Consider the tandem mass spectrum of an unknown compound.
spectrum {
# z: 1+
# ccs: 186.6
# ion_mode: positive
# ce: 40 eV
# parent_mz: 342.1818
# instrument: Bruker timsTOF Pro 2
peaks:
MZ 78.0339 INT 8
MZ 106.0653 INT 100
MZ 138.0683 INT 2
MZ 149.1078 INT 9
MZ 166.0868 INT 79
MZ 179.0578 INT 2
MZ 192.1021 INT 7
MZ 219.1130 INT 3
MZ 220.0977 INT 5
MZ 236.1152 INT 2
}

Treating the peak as [M+H]+ leaves a neutral of 342.1818 - 1.0073 = 341.1745 Da.
Of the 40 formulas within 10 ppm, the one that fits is C19H23N3O3 (+1.7 ppm, RDBE 10).
The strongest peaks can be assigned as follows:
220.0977 C12H14NO3+, loss of C7H10N2
192.1021 C11H14NO2+, loss of C8H10N2O
166.0868 C9H12NO2+, loss of C10H12N2O
149.1078 C9H13N2+, loss of C10H11NO3
106.0653 C7H8N+, loss of C12H16N2O3
78.0339 C5H4N+, loss of C14H20N2O3
Suggested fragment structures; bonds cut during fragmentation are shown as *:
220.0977 *C1CCN(c2cc(OC)cc(OC)c2)C1=O
166.0868 *CN(*)c1cc(OC)cc(OC)c1
149.1078 *CC(*)NC(C)c1ccccn1
106.0653 *C(C)c1ccccn1
Note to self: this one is COc1cc(OC)cc(N2CCC(NC(C)c3ccccn3)C2=O)c1, C19H23N3O3.
